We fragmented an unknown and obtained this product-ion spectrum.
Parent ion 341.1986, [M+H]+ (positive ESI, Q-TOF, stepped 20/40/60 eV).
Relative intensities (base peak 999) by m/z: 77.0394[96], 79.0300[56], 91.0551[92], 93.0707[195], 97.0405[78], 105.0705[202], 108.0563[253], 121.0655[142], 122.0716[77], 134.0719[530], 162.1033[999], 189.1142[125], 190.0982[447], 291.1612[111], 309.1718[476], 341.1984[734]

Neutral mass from [M+H]+: 341.1986 - 1.0073 = 340.1913 Da.
Searched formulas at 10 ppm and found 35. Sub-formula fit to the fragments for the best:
C16H25FN4O3 +0.7 ppm, 97%
C19H24N4O2 +4.1 ppm, 97%
C16H28N4O2S -5.8 ppm, 85%
C12H21FN10O +8.6 ppm, 97%
Result: C19H24N4O2 (+4.1 ppm, RDBE 10). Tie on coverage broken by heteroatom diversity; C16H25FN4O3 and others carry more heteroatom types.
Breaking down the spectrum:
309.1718 C18H21N4O+, loss of methanol (CH4O)
190.0982 C10H12N3O+, loss of C9H13NO
162.1033 C9H12N3+, loss of C10H13NO2
134.0719 C7H8N3+, loss of C12H17NO2
108.0563 C5H6N3+, loss of C14H19NO2
105.0705 C8H9+, loss of C11H16N4O2
93.0707 C7H9+, loss of C12H16N4O2
For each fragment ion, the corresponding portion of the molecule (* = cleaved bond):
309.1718 *Cc1ccccc1CNC(=O)C1CCCN(c2ncccn2)C1
190.0982 *C(=O)C1CCCN(c2ncccn2)C1
162.1033 *C1CCCN(c2ncccn2)C1
105.0705 *Cc1ccccc1C*
Assigned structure COCc1ccccc1CNC(=O)C1CCCN(c2ncccn2)C1; molecular formula C19H24N4O2.
